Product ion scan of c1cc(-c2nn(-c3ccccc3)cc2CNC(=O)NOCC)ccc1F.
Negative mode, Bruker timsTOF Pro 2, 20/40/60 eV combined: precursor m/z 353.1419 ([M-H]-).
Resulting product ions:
(116.0514, 27),(158.0725, 6),(237.0833, 35),(266.1051, 10),(266.1099, 19)
(292.0869, 100),(325.1183, 5),(353.1421, 15)
CCS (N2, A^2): 192.5
